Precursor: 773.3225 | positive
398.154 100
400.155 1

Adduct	[2M+Na]+
Formula	C18H24F3NO4
Instrument	Bruker timsTOF Pro 2
Collision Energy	40 eV
Ccs	270.6
